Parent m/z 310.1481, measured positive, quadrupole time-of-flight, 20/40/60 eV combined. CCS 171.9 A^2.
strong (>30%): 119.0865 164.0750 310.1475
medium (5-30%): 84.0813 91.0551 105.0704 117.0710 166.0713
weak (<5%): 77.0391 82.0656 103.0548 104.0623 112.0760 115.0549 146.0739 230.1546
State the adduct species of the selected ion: [M+H]+
Best-fit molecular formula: C16H23NO3S
Formula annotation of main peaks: 164.0750 C6H14NO2S+, 119.0865 C9H11+, 117.0710 C9H9+, 91.0551 C7H7+, 84.0813 C5H10N+
Telltale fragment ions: 91.0551 = benzyl/tropylium, 77.0391 = phenyl
Q: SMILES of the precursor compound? O=C(Cc1cccc(CC)c1)N1CCC(CS(C)(=O)=O)C1
What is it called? 2-(3-ethylphenyl)-1-[3-(methanesulfonylmethyl)pyrrolidin-1-yl]ethan-1-one
